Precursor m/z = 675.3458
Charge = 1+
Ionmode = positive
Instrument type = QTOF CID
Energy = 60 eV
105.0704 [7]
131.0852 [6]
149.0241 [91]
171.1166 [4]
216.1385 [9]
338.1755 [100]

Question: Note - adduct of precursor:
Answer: [2M+H]+
Question: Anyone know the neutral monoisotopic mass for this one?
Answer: 337.1678
Question: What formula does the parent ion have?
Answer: C42H47N2O6+
Question: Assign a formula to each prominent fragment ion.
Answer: 338.1755 C21H24NO3+, 216.1385 C14H18NO+, 149.0241 C8H5O3+
Question: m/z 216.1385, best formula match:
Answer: C14H18NO+
Question: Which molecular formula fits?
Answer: C21H23NO3
Question: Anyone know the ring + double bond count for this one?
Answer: 11
Question: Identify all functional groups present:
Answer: amide; benzene ring; piperidine
Question: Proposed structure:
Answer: Cc1ccc(CC2CCCN(C(=O)c3ccc4c(c3)OCO4)C2)cc1
